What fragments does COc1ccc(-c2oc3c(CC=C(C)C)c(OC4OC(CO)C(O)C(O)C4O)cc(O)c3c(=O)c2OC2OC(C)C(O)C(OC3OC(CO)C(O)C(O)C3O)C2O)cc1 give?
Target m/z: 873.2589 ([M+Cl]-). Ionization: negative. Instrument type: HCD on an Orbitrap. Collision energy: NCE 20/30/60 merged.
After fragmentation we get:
297.0388[78] 309.0400[83] 323.0914[74] 351.0863[107] 352.0943[538]
367.1187[1000] [C21H19O6-] 675.2334[52]
